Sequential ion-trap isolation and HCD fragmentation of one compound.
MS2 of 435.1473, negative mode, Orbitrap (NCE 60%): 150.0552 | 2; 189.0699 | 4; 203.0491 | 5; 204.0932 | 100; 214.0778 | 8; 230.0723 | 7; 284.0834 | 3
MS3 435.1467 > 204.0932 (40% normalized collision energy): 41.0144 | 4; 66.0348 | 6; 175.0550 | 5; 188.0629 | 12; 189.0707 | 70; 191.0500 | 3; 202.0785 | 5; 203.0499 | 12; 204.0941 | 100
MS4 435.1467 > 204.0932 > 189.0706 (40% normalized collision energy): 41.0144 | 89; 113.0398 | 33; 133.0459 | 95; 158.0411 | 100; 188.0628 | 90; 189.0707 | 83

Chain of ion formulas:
C23H20FN4O4- -(C12H9NO4)-> C11H11FN3- -(CH3)-> C10H8FN3-
What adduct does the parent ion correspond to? [M-H]-. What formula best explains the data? C23H21FN4O4. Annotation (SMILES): c1(-c2nn3c(c2CC)NC(=O)C3CC(=O)Nc2ccccc2C(=O)OC)ccc(F)cc1.
